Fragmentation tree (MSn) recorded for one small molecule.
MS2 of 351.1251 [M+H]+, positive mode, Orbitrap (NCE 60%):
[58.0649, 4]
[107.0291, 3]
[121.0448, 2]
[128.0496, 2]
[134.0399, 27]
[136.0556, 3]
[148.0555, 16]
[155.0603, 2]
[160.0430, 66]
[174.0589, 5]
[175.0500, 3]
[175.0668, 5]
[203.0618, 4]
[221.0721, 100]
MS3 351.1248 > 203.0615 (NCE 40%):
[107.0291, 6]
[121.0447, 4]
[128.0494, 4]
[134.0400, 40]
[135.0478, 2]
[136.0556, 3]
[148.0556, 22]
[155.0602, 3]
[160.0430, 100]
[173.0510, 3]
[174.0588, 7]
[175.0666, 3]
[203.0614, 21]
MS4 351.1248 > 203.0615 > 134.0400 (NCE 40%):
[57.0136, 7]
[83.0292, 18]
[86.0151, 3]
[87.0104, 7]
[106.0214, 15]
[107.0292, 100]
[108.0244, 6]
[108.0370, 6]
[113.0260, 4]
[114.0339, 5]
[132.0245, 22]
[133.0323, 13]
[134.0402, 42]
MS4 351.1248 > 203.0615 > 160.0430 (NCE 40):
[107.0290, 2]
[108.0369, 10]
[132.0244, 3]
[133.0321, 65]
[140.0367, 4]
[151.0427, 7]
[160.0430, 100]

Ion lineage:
C19H16FN4O2+ -(C8H8N2O)-> C11H8FN2O+ -(C2H3O)-> C9H5FN2+
formula	C19H15FN4O2
smiles	c1c(NC(=O)c2cc(C)n(-c3ccc(F)cc3)n2)ccc2c1C(=O)NC2
